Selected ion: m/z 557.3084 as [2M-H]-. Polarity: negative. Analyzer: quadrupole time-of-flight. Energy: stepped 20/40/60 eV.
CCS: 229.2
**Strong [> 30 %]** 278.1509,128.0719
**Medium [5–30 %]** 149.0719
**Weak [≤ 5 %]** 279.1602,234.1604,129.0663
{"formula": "C14H21N3O3", "fragments": "278.1509 C14H20N3O3-, 149.0719 C8H9N2O-, 128.0719 C6H10NO2-", "groups": "carboxylic acid, amide, piperidine, pyrazole", "smiles": "Cc1nn(C)cc1CCC(=O)N1CCCCC1C(=O)O"}
